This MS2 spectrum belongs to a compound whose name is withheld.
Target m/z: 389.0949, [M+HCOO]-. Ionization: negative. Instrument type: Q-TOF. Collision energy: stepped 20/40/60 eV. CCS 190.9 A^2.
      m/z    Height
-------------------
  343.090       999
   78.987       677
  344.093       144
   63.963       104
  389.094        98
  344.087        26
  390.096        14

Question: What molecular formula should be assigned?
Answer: C15H21ClN2O3S
Question: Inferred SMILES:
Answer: CC(CCS(C)(=O)=O)NC(=O)NC1CCc2c(Cl)cccc21
